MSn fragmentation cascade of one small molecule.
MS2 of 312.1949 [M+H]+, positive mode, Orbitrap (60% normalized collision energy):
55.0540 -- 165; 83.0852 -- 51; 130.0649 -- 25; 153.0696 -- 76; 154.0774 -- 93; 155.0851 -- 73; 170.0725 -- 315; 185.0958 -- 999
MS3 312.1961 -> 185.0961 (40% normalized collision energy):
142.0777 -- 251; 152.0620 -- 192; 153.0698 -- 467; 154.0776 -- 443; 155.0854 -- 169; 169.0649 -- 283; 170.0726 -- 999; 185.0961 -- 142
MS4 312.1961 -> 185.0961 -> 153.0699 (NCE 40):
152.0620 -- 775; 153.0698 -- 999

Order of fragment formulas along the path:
C20H26NO2+ -(C7H13NO)-> C13H13O+ -(CH4O)-> C12H9+
{"formula": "C20H25NO2", "smiles": "COc1ccc2cc(C(C)C(=O)NC3CCCCC3)ccc2c1"}
